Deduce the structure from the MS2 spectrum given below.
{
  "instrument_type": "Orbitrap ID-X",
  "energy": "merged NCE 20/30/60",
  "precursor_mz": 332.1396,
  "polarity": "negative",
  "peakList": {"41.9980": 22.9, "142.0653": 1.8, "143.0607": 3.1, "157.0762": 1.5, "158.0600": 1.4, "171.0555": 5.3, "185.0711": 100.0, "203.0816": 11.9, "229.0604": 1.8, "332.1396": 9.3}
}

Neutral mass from [M-H]-: 332.1396 + 1.0073 = 333.1469 Da.
23 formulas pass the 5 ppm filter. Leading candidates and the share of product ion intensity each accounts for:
C10H17F2N9O2 -1.4 ppm, 95%
C13H16FN9O +2.1 ppm, 91%
C20H19N3O2 -2.6 ppm, 99%
C11H21FN7O2P -2.9 ppm, 28%
C12H21ClFN7O -3.4 ppm, 24%
The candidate C20H19N3O2 wins on explained fragment intensity; error -2.6 ppm, RDBE 13.
Fragment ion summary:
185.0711 C11H9N2O-, loss of C9H9NO
171.0555 C10H7N2O-, loss of C10H11NO
143.0607 C9H7N2-, loss of C11H11NO2
41.9980 CNO-, loss of C19H18N2O; cyanate
The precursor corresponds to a C20H19N3O2 species with structure CC(NC(=O)Cn1cnc(-c2ccccc2)cc1=O)c1ccccc1.
